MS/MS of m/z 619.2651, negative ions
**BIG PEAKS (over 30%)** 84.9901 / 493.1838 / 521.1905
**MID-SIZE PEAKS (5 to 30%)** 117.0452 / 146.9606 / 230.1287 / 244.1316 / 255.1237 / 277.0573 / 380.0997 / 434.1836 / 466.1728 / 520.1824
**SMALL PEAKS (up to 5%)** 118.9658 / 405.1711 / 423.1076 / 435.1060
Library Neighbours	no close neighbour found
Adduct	[M-H]-
Formula	C33H35F3N6O3
Class	Benzimidazoles
Groups	amide, alcohol, benzene ring, imidazole, pyrazole, trifluoromethyl
Smiles	CC(C)CCNC(=O)c1ccc2c(c1)nc(Nc1n[nH]c3ccc(-c4ccccc4OC(F)(F)F)cc13)n2C1CCC(O)CC1
Name	IRAK inhibitor 4
Instrument	Orbitrap ID-X
Collision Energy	60% (normalized)
